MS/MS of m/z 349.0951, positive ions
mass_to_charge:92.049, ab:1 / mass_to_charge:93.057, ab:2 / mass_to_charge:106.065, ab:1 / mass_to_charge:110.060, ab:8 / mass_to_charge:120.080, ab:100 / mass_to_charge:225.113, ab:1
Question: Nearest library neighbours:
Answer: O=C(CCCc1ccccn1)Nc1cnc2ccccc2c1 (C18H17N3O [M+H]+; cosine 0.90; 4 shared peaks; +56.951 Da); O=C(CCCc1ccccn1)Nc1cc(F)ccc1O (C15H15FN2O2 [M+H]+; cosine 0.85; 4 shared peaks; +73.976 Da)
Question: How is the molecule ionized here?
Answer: [M+H]+
Question: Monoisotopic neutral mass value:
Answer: 348.0868
Question: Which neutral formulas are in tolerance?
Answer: C16H17FN4S2 (-0.1 ppm), C14H20O8S (-0.2 ppm), C18H12F4N2O (-2.2 ppm), C13H15F3N4O2S (+3.0 ppm), C12H17ClF4N2O3 (+4.1 ppm); 51 CHNOPSFCl formulas within 5 ppm
Question: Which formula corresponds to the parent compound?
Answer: C13H15F3N4O2S
Question: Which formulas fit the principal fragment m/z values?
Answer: 120.080 C8H10N+
Question: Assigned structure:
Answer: Cn1nc(C(F)(F)F)cc1S(=O)(=O)NCCCc1ccccn1
Question: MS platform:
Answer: Orbitrap ID-X
Question: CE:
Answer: NCE 45
